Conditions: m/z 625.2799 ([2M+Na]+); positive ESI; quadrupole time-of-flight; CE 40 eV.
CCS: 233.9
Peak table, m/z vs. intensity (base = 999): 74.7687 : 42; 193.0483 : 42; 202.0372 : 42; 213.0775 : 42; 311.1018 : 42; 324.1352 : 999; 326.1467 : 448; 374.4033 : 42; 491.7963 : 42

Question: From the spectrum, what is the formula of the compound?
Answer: C13H23N3O3S
Question: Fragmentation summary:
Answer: 324.1352 C13H23N3NaO3S+
